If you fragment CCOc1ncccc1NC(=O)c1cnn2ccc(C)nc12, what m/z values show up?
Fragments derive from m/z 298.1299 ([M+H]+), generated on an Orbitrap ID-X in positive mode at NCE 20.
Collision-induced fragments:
160.0505 / 808 "C8H6N3O+"; 178.0612 / 1000; 252.0882 / 179 "C13H10N5O+"; 257.1285 / 36; 270.0987 / 25 "C13H12N5O2+"; 298.1303 / 146 "C15H16N5O2+"
